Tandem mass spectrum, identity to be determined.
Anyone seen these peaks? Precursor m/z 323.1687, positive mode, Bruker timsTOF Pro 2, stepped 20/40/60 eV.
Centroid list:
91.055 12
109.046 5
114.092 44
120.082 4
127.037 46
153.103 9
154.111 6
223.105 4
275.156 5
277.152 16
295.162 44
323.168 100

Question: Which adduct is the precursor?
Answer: [M+H]+
Question: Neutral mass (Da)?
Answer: 322.1605
Question: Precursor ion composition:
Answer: C16H21F2N4O+
Question: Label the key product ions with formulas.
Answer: 127.037 C7H5F2+; 114.092 C6H12NO+
Question: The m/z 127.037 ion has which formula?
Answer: C7H5F2+
Question: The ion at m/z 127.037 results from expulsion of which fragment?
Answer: C9H16N4O
Question: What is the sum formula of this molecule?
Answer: C16H20F2N4O
Question: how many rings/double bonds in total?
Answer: 8
Question: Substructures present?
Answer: alcohol; tertiary amine; benzene ring; piperidine
Question: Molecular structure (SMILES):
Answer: c1ccccc1C(F)(F)Cn1cc(CN2CCC(O)CC2)nn1
